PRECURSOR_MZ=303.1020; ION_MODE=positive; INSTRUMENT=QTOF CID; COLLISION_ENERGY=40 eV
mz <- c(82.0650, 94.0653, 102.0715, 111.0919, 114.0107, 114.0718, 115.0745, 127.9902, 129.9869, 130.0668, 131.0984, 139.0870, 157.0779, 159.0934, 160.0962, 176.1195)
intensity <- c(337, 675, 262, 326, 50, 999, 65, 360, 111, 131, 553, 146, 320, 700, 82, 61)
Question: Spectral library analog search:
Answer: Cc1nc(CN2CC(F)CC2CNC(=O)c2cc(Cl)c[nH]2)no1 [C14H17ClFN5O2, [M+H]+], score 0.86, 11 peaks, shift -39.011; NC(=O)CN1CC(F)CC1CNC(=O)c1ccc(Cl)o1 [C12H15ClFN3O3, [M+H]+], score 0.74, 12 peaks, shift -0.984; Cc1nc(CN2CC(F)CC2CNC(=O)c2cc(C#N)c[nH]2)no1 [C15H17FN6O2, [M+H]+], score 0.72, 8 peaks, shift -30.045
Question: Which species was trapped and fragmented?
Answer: [M+H]+
Question: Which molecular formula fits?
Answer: C12H16ClFN4O2
Question: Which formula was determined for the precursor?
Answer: C12H17ClFN4O2+
Question: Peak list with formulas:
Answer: 131.0984 C6H12FN2+, 114.0718 C6H9FN+, 94.0653 C6H8N+
Question: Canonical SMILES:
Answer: NC(=O)CN1CC(F)CC1CNC(=O)c1cc(Cl)c[nH]1
